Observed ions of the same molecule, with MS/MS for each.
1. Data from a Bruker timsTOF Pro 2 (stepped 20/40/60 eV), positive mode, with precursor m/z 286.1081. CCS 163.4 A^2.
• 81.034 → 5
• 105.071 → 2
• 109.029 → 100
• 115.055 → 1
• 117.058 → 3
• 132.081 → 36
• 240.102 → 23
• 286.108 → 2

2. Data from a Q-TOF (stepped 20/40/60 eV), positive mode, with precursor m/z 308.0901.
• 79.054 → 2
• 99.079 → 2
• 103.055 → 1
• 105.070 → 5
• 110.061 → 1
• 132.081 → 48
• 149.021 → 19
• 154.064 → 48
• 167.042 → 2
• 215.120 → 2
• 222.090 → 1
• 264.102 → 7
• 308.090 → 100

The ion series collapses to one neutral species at 285.1008 from 286.1081 as [M+H]+; 285.1009 from 308.0901 as [M+Na]+.
- Formula: C16H15NO4
- Which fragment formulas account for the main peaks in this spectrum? from the [M+Na]+ precursor, 264.102 C15H15NNaO2+; 154.064 C9H9NNa+; 132.081 C9H10N+; 105.070 C8H9+
- 2D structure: Cc1cc(C(=O)N2CCc3ccccc3C2C(=O)O)co1
- What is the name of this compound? 2-(5-methylfuran-3-carbonyl)-1,2,3,4-tetrahydroisoquinoline-1-carboxylic acid
